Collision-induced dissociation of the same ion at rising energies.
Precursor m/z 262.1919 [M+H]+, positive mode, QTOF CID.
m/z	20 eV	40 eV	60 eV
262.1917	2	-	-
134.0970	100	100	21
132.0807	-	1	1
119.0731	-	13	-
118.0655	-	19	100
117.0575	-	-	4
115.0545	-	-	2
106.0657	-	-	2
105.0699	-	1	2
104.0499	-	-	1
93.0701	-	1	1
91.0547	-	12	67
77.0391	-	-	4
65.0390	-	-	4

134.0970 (C9H12N+) is most intense at low collision energy but is overtaken by 118.0655 (C8H8N+) at high collision energy.
1. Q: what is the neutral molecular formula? C15H23N3O
2. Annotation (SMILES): CNC(=O)C1CCCN1Cc1ccccc1N(C)C
